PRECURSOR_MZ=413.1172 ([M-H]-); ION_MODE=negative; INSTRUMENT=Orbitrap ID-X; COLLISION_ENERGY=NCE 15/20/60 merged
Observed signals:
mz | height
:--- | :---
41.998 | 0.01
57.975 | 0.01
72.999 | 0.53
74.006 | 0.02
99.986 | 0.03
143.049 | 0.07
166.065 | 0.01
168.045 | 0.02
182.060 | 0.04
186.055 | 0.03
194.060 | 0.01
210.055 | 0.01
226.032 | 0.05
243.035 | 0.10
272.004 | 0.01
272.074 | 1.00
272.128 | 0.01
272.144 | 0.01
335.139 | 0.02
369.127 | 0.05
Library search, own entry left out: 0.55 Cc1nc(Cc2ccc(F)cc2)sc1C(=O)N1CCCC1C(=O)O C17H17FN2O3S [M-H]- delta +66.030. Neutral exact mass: 414.1249. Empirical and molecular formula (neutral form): C21H22N2O5S. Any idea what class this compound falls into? Carboxylic acids and derivatives / Amino acids, peptides, and analogues. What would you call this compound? nafcillin. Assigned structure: CCOc1ccc2ccccc2c1C(=O)NC1C(=O)N2C1SC(C)(C)C2C(=O)O.
